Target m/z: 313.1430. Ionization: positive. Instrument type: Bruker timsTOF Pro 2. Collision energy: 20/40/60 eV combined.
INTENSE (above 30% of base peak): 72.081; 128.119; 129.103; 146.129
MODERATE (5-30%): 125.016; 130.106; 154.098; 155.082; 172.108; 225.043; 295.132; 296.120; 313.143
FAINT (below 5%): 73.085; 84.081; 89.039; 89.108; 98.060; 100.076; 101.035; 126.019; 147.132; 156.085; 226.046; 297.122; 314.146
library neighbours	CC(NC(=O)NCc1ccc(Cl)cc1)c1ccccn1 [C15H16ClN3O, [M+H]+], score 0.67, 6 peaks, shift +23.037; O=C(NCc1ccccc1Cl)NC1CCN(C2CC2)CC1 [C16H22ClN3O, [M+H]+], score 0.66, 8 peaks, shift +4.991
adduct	[M+H]+
formula	C14H21ClN4O2
groups	amide; primary amine; urea; benzene ring; aryl chloride
smiles	CC(C)(N)CNC(=O)CNC(=O)NCc1ccc(Cl)cc1
